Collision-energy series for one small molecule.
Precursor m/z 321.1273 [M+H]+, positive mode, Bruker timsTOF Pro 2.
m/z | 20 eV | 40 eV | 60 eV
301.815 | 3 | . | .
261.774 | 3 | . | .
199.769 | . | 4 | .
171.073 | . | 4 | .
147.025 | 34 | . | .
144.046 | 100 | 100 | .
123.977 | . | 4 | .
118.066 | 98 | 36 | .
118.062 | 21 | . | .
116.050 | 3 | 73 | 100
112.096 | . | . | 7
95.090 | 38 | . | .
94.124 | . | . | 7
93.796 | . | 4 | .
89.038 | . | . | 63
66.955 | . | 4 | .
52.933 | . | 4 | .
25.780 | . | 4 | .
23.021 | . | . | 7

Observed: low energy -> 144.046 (C9H6NO+) base peak; high energy -> 116.050 (C8H6N+) base peak.
Fragment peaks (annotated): 144.046 C9H6NO+, 118.066 C8H8N+, 116.050 C8H6N+. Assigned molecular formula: C16H20N2O3S. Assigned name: N-[2-(1,1-dioxo-1lambda6-thian-4-yl)ethyl]-1H-indole-2-carboxamide. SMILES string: O=C(NCCC1CCS(=O)(=O)CC1)c1cc2ccccc2[nH]1.
